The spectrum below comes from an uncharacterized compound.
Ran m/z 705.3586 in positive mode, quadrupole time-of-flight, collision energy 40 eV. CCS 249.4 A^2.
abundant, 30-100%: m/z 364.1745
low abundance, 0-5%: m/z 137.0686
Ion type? [2M+Na]+
Key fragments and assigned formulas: 364.1745 C18H23N5NaO2+
Molecular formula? C18H23N5O2
Calc. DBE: 10
What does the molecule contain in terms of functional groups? lactam, urea, benzene ring, pyrazole
Structure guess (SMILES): O=C(NC(C)c1cnn(Cc2ccccc2)c1)N1CCNC(=O)CC1
